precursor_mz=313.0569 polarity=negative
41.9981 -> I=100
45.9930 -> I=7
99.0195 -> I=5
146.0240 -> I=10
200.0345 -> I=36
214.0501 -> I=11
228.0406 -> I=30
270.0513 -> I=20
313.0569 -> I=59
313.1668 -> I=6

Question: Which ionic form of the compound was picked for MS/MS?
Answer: [M-H]-
Question: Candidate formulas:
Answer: C16H17Cl2FO (+0.4 ppm), C14H13ClF2N2O2 (+2.6 ppm), C14H10N4O5 (-3.0 ppm), C13H18Cl2F2O2 (-3.2 ppm), C7H15F4N2O5P (-4.1 ppm); 33 CHNOPSFCl formulas within 5 ppm
Question: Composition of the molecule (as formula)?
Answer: C14H10N4O5
Question: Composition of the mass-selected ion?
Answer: C14H9N4O5-
Question: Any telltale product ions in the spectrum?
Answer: 41.9981 = cyanate
Question: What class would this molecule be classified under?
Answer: Imidazolidines
Question: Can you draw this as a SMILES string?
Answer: O=C1CN(N=Cc2ccc(-c3ccc([N+](=O)[O-])cc3)o2)C(=O)N1
Question: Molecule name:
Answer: dantrolene
Question: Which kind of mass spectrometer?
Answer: Orbitrap ID-X
Question: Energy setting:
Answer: NCE 20/30/60 merged
